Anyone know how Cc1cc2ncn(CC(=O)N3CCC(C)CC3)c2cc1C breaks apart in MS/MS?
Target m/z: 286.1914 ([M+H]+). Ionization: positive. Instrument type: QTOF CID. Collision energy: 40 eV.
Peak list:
mzs <- c(70.066, 98.097, 112.113, 140.108, 159.092, 161.107, 187.087, 286.192)
intensities <- c(0.04, 1.00, 0.89, 0.08, 0.47, 0.06, 0.29, 0.71)
